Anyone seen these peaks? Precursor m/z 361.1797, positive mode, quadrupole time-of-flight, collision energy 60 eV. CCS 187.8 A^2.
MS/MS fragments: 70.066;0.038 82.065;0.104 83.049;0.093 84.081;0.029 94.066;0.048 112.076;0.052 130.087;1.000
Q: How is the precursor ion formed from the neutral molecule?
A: [M+H]+
Q: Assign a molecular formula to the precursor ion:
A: C16H29N2O5S+
Q: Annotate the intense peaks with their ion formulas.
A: 130.087 C6H12NO2+, 112.076 C6H10NO+, 94.066 C6H8N+, 83.049 C5H7O+, 82.065 C5H8N+, 70.066 C4H8N+
Q: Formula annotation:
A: C16H28N2O5S
Q: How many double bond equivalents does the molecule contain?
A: 4
Q: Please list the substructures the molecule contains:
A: amide, alcohol, tertiary amine, pyrrolidine
Q: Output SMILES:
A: O=C(CN1CC(O)CC1CO)N(C1CCCC1)C1CCS(=O)(=O)C1
